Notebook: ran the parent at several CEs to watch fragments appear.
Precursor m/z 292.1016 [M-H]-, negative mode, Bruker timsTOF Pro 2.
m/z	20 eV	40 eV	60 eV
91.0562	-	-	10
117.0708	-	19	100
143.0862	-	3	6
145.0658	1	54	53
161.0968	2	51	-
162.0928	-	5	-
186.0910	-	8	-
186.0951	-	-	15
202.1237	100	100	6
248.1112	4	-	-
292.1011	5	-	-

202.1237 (C13H16NO-) is most intense at low collision energy but is overtaken by 117.0708 (C9H9-) at high collision energy.
What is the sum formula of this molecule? C15H19NO3S. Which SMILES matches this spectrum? Cc1cccc(CCC(=O)NC2(C(=O)O)CCSC2)c1.
